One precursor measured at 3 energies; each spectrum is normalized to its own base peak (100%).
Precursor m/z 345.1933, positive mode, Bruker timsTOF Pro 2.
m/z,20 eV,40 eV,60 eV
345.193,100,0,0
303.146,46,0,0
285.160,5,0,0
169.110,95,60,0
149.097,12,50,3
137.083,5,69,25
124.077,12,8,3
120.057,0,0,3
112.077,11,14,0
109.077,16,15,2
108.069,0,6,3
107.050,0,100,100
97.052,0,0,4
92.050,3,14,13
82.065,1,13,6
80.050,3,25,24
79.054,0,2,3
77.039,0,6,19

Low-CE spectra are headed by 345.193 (C18H25N4O3+); high-CE spectra are headed by 107.050 (C7H7O+).
ADDUCT	[M+H]+
FRAGMENTS	303.146 C15H19N4O3+; 169.110 C7H13N4O+; 149.097 C10H13O+; 137.083 C6H9N4+; 124.077 C7H10NO+; 112.077 C6H10NO+; 107.050 C7H7O+; 92.050 C6H6N+
FORMULA	C18H24N4O3
SMILES	COC1CN(C(=O)Cc2cccc(OC(C)C)c2)CC1c1c[nH]nn1
NAME	1-[(3S,4S)-3-methoxy-4-(1H-1,2,3-triazol-4-yl)pyrrolidin-1-yl]-2-[3-(propan-2-yloxy)phenyl]ethan-1-one
